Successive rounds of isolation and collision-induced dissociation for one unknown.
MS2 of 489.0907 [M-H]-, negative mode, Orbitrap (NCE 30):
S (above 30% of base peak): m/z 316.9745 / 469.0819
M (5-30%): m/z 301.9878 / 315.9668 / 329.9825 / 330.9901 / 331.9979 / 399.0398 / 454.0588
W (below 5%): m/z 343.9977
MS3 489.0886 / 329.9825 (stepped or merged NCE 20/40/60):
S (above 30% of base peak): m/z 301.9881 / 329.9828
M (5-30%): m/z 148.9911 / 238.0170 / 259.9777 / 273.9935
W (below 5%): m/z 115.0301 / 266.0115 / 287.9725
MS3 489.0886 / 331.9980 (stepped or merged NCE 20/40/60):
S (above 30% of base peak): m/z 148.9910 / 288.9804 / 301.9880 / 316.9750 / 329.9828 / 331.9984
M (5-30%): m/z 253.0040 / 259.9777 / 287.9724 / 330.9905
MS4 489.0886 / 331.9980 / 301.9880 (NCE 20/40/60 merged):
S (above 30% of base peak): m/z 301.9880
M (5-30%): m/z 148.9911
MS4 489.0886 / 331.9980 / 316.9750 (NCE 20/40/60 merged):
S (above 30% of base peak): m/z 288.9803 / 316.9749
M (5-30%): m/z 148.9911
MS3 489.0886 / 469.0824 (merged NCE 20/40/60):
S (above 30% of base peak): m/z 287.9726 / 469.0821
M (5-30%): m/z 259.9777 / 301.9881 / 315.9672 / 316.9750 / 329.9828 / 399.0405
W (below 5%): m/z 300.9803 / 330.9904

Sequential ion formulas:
C23H20Cl2FN4O3-, minus C8H14FNO gives C15H6Cl2N3O2-
C23H20Cl2FN4O3-, minus C8H12FNO gives C15H8Cl2N3O2-, minus CH2O gives C14H6Cl2N3O-
C23H20Cl2FN4O3-, minus C8H12FNO gives C15H8Cl2N3O2-, minus CH3 gives C14H5Cl2N3O2-
C23H20Cl2FN4O3-, minus FH gives C23H19Cl2N4O3-
1. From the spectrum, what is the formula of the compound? C23H21Cl2FN4O3
2. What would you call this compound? Poziotinib
3. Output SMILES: C=CC(=O)N1CCC(Oc2cc3c(Nc4ccc(Cl)c(Cl)c4F)ncnc3cc2OC)CC1
